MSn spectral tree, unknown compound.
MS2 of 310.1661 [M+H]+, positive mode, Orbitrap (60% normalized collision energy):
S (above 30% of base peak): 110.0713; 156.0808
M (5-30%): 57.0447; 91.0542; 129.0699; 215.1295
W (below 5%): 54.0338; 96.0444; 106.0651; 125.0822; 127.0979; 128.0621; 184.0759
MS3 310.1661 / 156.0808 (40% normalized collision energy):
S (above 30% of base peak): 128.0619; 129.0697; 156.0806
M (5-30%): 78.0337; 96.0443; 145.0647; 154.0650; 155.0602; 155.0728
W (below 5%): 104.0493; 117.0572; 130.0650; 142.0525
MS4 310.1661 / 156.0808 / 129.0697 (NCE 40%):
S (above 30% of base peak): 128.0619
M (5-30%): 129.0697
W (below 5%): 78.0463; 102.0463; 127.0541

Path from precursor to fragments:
C17H20N5O+, minus C6H10N4O gives C11H10N+, minus CHN gives C10H9+
Which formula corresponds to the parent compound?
C17H19N5O
Structure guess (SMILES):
Cn1cnc(CCNC(=O)C(c2ccccc2)n2cccc2)n1
